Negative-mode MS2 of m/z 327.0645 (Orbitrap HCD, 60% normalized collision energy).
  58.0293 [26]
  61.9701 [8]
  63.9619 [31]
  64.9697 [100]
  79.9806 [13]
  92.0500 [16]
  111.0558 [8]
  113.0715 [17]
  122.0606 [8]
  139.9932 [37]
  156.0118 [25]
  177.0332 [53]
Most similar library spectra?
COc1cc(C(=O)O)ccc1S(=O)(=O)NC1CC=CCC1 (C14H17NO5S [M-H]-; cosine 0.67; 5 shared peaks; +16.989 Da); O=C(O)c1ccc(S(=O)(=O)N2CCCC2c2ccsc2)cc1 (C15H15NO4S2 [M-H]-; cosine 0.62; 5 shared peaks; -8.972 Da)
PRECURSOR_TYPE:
[M-H]-
Give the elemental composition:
C13H16N2O6S
Annotated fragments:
177.0332 C5H9N2O3S-, 139.9932 C6H4O2S-, 64.9697 HO2S-, 63.9619 O2S-, 58.0293 C2H4NO-
Inferred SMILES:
COc1ccc(S(=O)(=O)NC2CC(=O)N(C)C2)cc1C(=O)O
